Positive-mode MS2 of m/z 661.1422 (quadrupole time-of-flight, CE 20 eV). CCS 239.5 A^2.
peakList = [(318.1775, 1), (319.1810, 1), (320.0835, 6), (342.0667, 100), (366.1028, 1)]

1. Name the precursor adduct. [2M+Na]+
2. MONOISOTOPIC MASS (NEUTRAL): 319.0768
3. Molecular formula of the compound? C15H11F2N3O3
